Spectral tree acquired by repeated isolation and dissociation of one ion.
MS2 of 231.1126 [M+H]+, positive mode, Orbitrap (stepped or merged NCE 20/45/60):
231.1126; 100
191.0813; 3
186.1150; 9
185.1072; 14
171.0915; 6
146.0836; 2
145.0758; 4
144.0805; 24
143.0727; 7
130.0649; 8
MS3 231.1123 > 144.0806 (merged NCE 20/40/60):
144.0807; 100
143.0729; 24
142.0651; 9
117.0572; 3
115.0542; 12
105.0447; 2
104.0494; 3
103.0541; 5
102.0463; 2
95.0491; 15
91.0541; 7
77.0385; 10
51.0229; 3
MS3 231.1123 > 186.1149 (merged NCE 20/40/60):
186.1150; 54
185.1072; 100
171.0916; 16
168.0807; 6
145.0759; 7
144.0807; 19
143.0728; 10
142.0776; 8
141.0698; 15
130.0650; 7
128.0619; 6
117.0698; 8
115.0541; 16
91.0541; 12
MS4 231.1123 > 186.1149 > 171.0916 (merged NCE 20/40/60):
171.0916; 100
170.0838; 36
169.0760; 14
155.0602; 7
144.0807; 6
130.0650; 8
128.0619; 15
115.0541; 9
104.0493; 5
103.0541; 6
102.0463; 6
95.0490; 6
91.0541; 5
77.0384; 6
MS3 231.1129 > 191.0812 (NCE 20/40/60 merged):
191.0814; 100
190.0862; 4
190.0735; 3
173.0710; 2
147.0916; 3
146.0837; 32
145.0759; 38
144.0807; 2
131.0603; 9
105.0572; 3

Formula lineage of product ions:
C13H15N2O2+ -(CHO2)-> C12H14N2+ -(CH3)-> C11H11N2+
C13H15N2O2+ -(C3H4)-> C10H11N2O2+
formula	C13H14N2O2
smiles	Cc1cc(C)n(-c2ccc(CC(=O)O)cc2)n1
